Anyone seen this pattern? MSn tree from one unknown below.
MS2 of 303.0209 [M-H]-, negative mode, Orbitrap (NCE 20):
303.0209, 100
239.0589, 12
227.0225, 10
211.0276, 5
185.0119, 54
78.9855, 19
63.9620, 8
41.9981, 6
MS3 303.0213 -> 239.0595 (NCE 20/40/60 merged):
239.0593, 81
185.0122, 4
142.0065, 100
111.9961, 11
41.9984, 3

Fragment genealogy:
C11H12ClN2O4S- -(O2S)-> C11H12ClN2O2-
Formula: C11H13ClN2O4S
Name: 5-chloro-N-(1,1-dioxo-1lambda6-thiolan-3-yl)-6-methoxypyridine-3-carboxamide
Smiles: COc1ncc(C(=O)NC2CCS(=O)(=O)C2)cc1Cl
